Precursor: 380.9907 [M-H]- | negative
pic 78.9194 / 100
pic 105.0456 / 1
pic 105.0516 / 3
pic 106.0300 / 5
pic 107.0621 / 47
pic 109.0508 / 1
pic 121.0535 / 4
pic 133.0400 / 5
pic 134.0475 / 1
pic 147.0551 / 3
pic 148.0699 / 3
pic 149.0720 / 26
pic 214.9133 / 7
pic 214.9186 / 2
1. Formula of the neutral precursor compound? C15H15BrN2O3S
2. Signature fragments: 78.9194 = bromide
3. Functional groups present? amide; aniline nitrogen; sulfonamide; benzene ring; aryl bromide
4. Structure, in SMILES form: CC(=O)Nc1cccc(NS(=O)(=O)c2cc(Br)ccc2C)c1
5. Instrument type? Bruker timsTOF Pro 2
6. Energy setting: 60 eV
7. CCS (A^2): 176.2
